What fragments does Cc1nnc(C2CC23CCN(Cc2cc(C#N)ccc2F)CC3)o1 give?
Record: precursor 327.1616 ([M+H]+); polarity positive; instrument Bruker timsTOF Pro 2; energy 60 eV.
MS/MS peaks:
134.0409 [100%]
107.0299 [24%]
150.0792 [16%]
149.0719 [4%]
108.0252 [3%]
94.0664 [2%]
80.0505 [2%]
